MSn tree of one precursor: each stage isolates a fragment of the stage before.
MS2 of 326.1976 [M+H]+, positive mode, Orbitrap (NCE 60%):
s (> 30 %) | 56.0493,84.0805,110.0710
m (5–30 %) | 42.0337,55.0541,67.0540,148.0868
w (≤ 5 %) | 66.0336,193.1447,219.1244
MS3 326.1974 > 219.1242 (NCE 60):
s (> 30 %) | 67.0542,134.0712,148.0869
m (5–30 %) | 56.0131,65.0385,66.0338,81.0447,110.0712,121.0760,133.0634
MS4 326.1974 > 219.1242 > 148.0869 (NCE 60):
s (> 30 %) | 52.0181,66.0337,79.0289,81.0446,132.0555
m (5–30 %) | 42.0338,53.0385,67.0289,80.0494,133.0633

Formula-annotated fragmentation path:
C18H24N5O+ -(C7H9N)-> C11H15N4O+ -(C3H5NO)-> C8H10N3+
Which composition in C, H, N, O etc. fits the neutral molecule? C18H23N5O. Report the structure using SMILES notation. Cc1ccccc1NC(=O)N1CCC(N(C)c2ccncn2)CC1.
